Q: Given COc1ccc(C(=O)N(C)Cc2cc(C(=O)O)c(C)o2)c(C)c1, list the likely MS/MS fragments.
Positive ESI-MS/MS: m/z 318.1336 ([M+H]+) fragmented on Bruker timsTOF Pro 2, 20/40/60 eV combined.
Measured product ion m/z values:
77.039 3
79.019 7
91.055 7
93.034 6
108.058 3
121.029 52
121.066 11
123.081 5
139.040 94
149.061 100
180.103 28
318.134 2
CCS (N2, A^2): 176.7
